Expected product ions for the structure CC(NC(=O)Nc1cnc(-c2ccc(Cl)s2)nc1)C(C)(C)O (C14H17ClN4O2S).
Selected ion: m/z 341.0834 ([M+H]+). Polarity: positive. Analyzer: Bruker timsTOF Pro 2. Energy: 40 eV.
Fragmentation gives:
{177.036:11, 184.994:4, 194.012:2, 202.008:3 C9H4N3OS+, 203.016:12, 212.005:26 C8H7ClN3S+, 237.985:100 C9H5ClN3OS+}
